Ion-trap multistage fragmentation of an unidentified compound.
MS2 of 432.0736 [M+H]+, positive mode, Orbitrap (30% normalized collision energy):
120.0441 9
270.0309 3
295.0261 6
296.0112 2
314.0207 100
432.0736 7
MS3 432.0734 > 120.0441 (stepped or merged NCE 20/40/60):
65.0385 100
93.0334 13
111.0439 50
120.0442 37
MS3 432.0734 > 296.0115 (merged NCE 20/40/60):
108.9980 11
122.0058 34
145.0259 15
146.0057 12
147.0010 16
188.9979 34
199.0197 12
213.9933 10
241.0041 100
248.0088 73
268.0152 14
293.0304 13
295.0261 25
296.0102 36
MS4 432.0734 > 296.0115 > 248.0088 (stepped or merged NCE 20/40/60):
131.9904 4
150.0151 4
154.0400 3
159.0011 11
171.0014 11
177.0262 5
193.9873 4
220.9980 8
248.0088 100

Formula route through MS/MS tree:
C19H13F3N5O2S+ -(C12H7F3N4OS)-> C7H6NO+
C19H13F3N5O2S+ -(C7H8N2O)-> C12H5F3N3OS+ -(CHFO)-> C11H4F2N3S+
{"formula": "C19H12F3N5O2S", "smiles": "O=C(NN=Cc1cccc(O)c1)c1cc2nc(-c3cccs3)cc(C(F)(F)F)n2n1"}
